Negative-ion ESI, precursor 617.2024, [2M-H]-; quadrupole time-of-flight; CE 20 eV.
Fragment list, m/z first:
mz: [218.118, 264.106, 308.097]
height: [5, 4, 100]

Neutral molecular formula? C15H19NO4S. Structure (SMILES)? COc1ccc(CCC(=O)NC2(C(=O)O)CCSC2)cc1.
